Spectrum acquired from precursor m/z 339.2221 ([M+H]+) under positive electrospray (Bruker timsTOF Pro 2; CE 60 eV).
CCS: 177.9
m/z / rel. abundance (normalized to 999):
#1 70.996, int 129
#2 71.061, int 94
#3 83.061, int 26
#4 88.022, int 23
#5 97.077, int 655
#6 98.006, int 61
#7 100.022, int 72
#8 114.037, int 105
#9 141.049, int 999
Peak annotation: 141.049 C6H9N2S+; 100.022 C4H6NS+; 98.006 C4H4NS+; 97.077 C5H9N2+. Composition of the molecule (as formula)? C17H30N4OS. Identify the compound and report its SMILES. n1c(CNC2CCN(C(=O)CC(C)(C)C)CC2)csc1N(C)C. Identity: 1-[4-({[2-(dimethylamino)-1,3-thiazol-4-yl]methyl}amino)piperidin-1-yl]-3,3-dimethylbutan-1-one.
